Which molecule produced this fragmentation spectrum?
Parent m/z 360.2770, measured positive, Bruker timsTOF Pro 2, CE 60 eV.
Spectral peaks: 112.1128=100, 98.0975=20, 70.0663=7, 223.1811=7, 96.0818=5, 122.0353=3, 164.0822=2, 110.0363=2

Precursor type [M+H]+; M(neutral) = 360.2770 - 1.0073 = 359.2697 Da.
Only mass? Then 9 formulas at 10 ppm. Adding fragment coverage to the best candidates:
C17H34FN5O2 +0.2 ppm, 96%
C18H38N3O2P -1.2 ppm, 95%
C20H33N5O +3.4 ppm, 100%
C20H41NS2 +4.7 ppm, 90%
C17H37N5OS -6.0 ppm, 95%
Fragment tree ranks C20H33N5O first (+3.4 ppm, RDBE 7).
Main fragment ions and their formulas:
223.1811 C13H23N2O+, loss of C7H11N3
112.1128 C7H14N+, loss of C13H20N4O
98.0975 C6H12N+, loss of C14H22N4O
96.0818 C6H10N+, loss of C14H24N4O
70.0663 C4H8N+, loss of C16H26N4O
Proposed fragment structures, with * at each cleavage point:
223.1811 *C(=O)N1CCCC(CN2CCC(C)CC2)C1
112.1128 *CN1CCC(C)CC1
98.0975 *N1CCC(C)CC1
96.0818 *N1CCC(C)CC1
Identified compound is N-[1-(cyclopropylmethyl)-1H-pyrazol-4-yl]-3-[(4-methylpiperidin-1-yl)methyl]piperidine-1-carboxamide; C20H33N5O; CC1CCN(CC2CCCN(C(=O)Nc3cnn(CC4CC4)c3)C2)CC1
